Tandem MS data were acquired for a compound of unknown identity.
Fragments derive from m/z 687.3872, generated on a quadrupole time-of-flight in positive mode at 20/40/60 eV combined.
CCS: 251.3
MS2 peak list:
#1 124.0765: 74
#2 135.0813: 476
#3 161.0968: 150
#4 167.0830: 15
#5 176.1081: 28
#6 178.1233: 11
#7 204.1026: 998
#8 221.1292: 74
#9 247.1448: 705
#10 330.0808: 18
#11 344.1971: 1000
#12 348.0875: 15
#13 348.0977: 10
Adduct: [2M+H]+
Formula: C19H25N3O3
Smiles: COc1ccc2c(c1)CCCN(C(=O)NC(C)c1c(C)noc1C)C2
